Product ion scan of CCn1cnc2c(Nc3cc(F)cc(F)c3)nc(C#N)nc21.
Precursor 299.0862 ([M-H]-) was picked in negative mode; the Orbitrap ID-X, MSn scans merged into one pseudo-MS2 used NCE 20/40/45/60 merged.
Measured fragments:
+++, > 30 %: 153.0269,269.0383 [C12H3F2N6-],299.0850 [C14H9F2N6-]
++, 5–30 %: 113.0145,178.0220,243.0354 [C11H3F2N5-],270.0462 [C12H4F2N6-],271.0540 [C12H5F2N6-]
